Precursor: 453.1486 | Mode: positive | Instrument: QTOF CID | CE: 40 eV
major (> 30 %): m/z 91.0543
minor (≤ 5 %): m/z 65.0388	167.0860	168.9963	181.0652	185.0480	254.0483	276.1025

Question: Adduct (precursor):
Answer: [M+H]+
Question: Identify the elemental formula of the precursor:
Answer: C24H25N2O5S+
Question: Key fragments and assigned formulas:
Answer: 181.0652 C13H9O+, 91.0543 C7H7+
Question: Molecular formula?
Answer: C24H24N2O5S
Question: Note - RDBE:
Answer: 14
Question: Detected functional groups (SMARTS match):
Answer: amide, sulfonamide, benzene ring, morpholine
Question: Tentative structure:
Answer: O=C(Nc1ccc(OCc2ccccc2)cc1)c1cccc(S(=O)(=O)N2CCOCC2)c1
